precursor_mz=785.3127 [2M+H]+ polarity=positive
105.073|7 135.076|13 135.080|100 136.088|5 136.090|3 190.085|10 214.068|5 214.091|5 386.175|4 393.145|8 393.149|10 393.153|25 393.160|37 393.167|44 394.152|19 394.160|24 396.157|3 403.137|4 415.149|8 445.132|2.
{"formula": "C18H24N4O4S", "fragments": "190.085 C11H12NO2+, 136.088 C7H10N3+, 135.080 C9H11O+", "smiles": "c12c(cnn1C)C(C(=O)NCc1cc(C)ccc1OC)N(S(C)(=O)=O)CC2", "instrument": "Bruker timsTOF Pro 2", "collision_energy": "20/40/60 eV combined", "ccs": "270.0"}
